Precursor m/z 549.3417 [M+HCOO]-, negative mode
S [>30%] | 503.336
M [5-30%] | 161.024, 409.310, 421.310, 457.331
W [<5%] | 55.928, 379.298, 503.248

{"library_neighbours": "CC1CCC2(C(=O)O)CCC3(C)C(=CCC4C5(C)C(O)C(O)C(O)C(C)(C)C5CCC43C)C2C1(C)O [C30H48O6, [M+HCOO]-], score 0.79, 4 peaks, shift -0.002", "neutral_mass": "504.3451", "formula": "C30H48O6", "fragments": "503.336 C30H47O6-, 457.331 C29H45O4-, 421.310 C29H41O2-, 409.310 C28H41O2-", "np_class": "Terpenoids > Triterpenoids > Oleanane triterpenoids", "smiles": "CC1(C)CCC2(C(=O)O)CCC3(C)C(=CCC4C5(C)CC(O)C(O)C(C)(CO)C5CCC43C)C2C1O", "name": "arjungenin", "reported_from": "Vochysia divergens, Terminalia engleri, Terminalia chebula and 10 more", "instrument": "Orbitrap ID-X", "collision_energy": "stepped or merged NCE 15/20/60"}
